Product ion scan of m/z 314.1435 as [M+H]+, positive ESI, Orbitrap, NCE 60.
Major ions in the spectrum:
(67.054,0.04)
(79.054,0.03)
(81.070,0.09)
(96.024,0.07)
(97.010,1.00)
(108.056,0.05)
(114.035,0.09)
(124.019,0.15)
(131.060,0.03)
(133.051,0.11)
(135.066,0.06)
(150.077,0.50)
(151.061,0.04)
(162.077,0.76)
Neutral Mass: 313.1361
Precursor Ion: C16H20N5S+
Fragments: 162.077 C7H8N5+; 150.077 C6H8N5+; 135.066 C6H7N4+; 133.051 C6H5N4+; 97.010 C5H5S+; 81.070 C6H9+; 79.054 C6H7+; 67.054 C5H7+
Formula: C16H19N5S
Rdbe: 10
Groups: aniline nitrogen; thiophene; imidazole; pyrimidine
Smiles: Cn1cnc2c(NCC3(c4ccsc4)CCCC3)ncnc21
